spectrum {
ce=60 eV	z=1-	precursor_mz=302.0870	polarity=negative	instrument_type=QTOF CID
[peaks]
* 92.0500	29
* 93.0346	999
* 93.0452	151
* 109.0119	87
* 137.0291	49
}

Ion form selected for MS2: [M-H]-. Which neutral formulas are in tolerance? C11H20F3NOS2 (+1.4 ppm), C14H11F2N5O (+3.7 ppm), C8H13F4N5O3 (-3.9 ppm), C16H17NO3S (+4.5 ppm), C10H20Cl2FN3O2 (+8.6 ppm); 44 CHNOPSFCl formulas within 10 ppm. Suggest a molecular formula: C16H17NO3S. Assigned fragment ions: 109.0119 C6H5S-, 93.0346 C6H5O-. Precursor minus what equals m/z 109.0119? C10H11NO3. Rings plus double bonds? 9. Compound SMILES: O=C(O)c1ccccc1OCCN1CCc2sccc2C1. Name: 2-(2-{4H,5H,6H,7H-thieno[3,2-c]pyridin-5-yl}ethoxy)benzoic acid.
